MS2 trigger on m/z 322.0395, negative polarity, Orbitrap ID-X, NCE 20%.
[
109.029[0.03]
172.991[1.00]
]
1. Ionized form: [M-H]-
2. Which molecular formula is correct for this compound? C14H13NO6S
3. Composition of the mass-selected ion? C14H12NO6S-
4. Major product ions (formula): 172.991 C6H5O4S-; 109.029 C6H5O2-
5. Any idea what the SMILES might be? O=S(=O)(c1ccc(O)cc1O)N1Cc2cc(O)cc(O)c2C1
6. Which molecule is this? PS10
